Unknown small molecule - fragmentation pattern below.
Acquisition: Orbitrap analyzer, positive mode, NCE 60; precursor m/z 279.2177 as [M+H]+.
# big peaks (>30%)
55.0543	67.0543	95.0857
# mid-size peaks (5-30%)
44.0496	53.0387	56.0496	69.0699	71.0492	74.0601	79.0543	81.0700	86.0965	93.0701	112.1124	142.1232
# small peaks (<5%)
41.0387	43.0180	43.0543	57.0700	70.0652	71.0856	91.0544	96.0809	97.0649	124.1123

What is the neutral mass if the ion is [M+H]+? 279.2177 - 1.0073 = 278.2104 Da.
Even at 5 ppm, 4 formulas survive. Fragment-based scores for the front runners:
C15H26N4O -0.9 ppm, 100%
C8H23FN10 +4.7 ppm, 85%
C12H27FN4O2 -5.0 ppm, 66%
Since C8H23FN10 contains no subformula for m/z 71.0492, and C15H26N4O yields C4H7O+, the latter is preferred.
Fragment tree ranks C15H26N4O first (-0.9 ppm, RDBE 5).
Sub-formulas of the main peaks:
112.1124 C7H14N+, loss of C8H13N3O
95.0857 C7H11+, loss of C8H16N4O
86.0965 C5H12N+, loss of C10H15N3O
79.0543 C6H7+, loss of C9H20N4O
71.0492 C4H7O+, loss of C11H20N4
69.0699 C5H9+, loss of C10H18N4O
67.0543 C5H7+, loss of C10H20N4O
56.0496 C3H6N+, loss of C12H21N3O
55.0543 C4H7+, loss of C11H20N4O
Q: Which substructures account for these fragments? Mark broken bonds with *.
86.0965 *NC(C)C(*)(C)C
71.0492 *OC1(*)CCC1
67.0543 *CC1(*)CCC1
55.0543 *C1(*)CCC1
The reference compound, CC(NC1CCOC2(CCC2)C1)C(C)(C)n1cncn1, has the formula C15H26N4O.
